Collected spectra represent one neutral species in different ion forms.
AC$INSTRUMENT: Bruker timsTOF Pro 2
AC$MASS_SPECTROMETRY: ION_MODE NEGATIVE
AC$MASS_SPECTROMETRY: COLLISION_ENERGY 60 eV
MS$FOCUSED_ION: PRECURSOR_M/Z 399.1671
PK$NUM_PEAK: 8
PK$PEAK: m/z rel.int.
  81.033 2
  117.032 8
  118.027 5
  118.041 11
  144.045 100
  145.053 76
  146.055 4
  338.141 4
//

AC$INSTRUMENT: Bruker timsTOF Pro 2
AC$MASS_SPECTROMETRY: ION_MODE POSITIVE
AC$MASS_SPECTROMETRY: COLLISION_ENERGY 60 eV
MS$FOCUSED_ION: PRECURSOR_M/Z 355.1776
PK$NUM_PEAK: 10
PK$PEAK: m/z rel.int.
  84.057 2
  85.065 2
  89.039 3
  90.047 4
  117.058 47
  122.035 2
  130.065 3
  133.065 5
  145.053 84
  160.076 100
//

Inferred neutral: 354.1689 from 399.1671 as [M+HCOO]-; 354.1703 from 355.1776 as [M+H]+
- Formula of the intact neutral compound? C19H22N4O3
- Major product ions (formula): from the [M+HCOO]- precursor, 144.045 C9H6NO-, 118.041 C6H4N3-
- Proposed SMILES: O(C)c1ccc2[nH]cc(CC(=O)Nc3cnn(CC4CCCO4)c3)c2c1
- What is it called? 2-(5-methoxy-1H-indol-3-yl)-N-{1-[(oxolan-2-yl)methyl]-1H-pyrazol-4-yl}acetamide
